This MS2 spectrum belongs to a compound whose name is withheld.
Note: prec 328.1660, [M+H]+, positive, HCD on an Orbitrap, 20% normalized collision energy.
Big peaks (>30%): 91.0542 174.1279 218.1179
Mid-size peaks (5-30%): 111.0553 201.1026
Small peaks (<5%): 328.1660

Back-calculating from [M+H]+, 328.1660 - 1.0073 yields a neutral mass of 327.1587 Da.
Mass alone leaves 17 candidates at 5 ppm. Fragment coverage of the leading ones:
C18H21N3O3 +1.3 ppm, 100%
C15H22FN3O4 -2.2 ppm, 95%
C13H22ClN7O +3.9 ppm, 95%
C12H22N7O2P +4.5 ppm, 100%
Tie-break: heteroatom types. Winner C18H21N3O3 (+1.3 ppm, RDBE 10); runner-up C12H22N7O2P needs more element kinds.
With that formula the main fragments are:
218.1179 C13H16NO2+, loss of C5H6N2O
174.1279 C12H16N+, loss of C6H6N2O3
111.0553 C5H7N2O+, loss of C13H15NO2
91.0542 C7H7+, loss of C11H15N3O3; benzyl/tropylium
What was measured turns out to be Cc1nccc(OC2CCCN(C(=O)OCc3ccccc3)C2)n1, i.e. C18H21N3O3.
